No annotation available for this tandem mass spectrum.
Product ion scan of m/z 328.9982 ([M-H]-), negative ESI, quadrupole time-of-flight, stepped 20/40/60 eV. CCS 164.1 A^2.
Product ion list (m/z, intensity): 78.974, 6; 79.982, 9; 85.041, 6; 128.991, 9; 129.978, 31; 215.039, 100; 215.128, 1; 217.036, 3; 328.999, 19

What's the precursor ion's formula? C10H9ClF3N2O3S-. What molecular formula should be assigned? C10H10ClF3N2O3S. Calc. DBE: 5. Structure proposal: O=S(=O)(NCCNC(=O)c1cccc(F)c1Cl)C(F)F.
